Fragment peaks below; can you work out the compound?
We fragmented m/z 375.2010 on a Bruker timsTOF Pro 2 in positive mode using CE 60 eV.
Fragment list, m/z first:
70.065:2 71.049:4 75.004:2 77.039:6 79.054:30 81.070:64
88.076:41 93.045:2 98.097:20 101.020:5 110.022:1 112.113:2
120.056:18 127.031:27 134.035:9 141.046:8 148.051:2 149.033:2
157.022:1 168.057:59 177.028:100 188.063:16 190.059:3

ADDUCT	[M+H]+
NEUTRAL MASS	374.1930
PRECURSOR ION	C17H26F3N4O2+
FRAGMENTS	177.028 C6H4F3N2O+, 168.057 C7H7FN3O+, 81.070 C6H9+
FORMULA	C17H25F3N4O2
RDBE	6
GROUPS	amide, pyrazole, trifluoromethyl
SMILES	CCCC(=O)NC1CCC(N(C)C(=O)c2cnn(C)c2C(F)(F)F)CC1
